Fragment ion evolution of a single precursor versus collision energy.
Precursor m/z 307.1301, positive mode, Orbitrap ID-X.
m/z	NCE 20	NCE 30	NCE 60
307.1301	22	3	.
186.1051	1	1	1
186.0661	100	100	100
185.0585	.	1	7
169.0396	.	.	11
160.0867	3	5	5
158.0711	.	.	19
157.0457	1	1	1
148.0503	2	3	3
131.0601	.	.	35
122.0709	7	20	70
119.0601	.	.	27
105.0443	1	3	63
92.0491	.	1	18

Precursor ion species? [M+H]+. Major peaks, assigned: 186.0661 C10H8N3O+, 169.0396 C10H5N2O+, 158.0711 C9H8N3+, 122.0709 C6H8N3+, 105.0443 C6H5N2+. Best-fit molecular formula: C16H14N6O. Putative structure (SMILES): Nc1c(C(=O)NN=Cc2cccnc2)cnn1-c1ccccc1. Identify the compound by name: 5-amino-1-phenyl-N'-(3-pyridinylmethylene)-1H-pyrazole-4-carbohydrazide.
